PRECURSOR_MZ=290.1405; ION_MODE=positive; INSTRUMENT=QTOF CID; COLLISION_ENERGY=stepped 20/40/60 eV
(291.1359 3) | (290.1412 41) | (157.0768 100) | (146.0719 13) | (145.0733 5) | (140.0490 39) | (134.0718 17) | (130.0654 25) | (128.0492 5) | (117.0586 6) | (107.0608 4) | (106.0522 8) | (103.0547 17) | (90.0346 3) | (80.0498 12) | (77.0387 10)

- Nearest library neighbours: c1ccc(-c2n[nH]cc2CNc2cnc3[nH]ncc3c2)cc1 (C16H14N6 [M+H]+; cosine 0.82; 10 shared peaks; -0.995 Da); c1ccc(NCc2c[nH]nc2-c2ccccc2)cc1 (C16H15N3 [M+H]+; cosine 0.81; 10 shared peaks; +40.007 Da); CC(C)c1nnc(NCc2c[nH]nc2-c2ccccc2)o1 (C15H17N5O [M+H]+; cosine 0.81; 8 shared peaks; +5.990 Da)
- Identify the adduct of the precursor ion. [M+H]+
- State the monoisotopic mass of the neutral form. 289.1327
- Predicted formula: C17H15N5
- Label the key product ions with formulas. 157.0768 C10H9N2+, 146.0719 C8H8N3+, 140.0490 C10H6N+, 134.0718 C7H8N3+, 77.0387 C6H5+
- Characteristic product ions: 77.0387 = phenyl
- Candidate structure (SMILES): c1ccc(-c2n[nH]cc2CNc2ccc3[nH]ncc3c2)cc1
